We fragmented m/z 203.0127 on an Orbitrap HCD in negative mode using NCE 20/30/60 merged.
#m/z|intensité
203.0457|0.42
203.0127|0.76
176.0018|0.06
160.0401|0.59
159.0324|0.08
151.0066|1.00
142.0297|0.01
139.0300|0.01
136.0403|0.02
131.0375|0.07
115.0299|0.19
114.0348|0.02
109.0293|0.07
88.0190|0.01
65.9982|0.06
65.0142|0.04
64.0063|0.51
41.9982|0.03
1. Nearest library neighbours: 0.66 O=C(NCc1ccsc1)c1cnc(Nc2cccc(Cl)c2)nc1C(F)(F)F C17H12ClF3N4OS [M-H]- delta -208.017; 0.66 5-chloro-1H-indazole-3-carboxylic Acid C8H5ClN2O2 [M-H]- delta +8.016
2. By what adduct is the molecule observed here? [M-H]-
3. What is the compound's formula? C9H5ClN4
4. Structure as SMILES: N#CC(C#N)=NNc1cccc(Cl)c1
5. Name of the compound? cccp
